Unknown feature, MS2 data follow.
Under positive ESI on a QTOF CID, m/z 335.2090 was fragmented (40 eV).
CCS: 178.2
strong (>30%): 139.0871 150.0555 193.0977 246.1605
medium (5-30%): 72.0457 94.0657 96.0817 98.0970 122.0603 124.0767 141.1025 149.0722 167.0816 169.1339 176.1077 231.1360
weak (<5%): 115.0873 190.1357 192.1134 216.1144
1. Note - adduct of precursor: [M+H]+
2. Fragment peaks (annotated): 246.1605 C14H20N3O+; 193.0977 C10H13N2O2+; 150.0555 C8H8NO2+; 139.0871 C7H11N2O+; 72.0457 C3H6NO+
3. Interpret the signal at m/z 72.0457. C3H6NO+
4. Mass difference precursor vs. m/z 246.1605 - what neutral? C3H7NO2
5. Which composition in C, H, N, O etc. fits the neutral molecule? C17H26N4O3
6. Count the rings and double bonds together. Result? 7
7. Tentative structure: CN(C)C(=O)N1CCN(C(=O)c2noc3c2CCCC3)C(C)(C)C1
